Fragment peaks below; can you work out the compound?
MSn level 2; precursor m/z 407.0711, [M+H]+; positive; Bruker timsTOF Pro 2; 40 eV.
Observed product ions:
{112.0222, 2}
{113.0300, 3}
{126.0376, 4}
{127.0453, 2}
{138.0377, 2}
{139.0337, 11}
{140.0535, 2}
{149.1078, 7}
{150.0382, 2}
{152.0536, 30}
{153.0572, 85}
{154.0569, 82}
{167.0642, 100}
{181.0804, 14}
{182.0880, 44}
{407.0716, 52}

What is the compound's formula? C16H17F3N2O3S2
Structure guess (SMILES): Cc1nc2c(s1)C(N(C)S(=O)(=O)c1ccc(OC(F)F)c(F)c1)CCC2
